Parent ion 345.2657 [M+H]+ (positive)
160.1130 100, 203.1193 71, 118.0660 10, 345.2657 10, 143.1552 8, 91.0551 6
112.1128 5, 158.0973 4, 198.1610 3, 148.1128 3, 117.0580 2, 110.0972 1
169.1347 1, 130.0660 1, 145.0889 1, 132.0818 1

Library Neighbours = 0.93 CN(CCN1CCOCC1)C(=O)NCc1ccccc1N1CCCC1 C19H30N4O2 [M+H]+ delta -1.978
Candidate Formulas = C17H33FN4O2 (-1.0 ppm), C20H32N4O (+2.4 ppm), C15H32F4N4 (+6.1 ppm), C13H29FN10 (+6.8 ppm); 10 CHNOPSFCl formulas within 10 ppm
Formula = C20H32N4O
Precursor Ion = C20H33N4O+
Fragments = 203.1193 C12H15N2O+, 160.1130 C11H14N+, 118.0660 C8H8N+
Smiles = CCN1CCC(N(C)C(=O)NCc2ccccc2N2CCCC2)CC1
Instrument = Bruker timsTOF Pro 2
Collision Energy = 20/40/60 eV combined
Ccs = 188.3
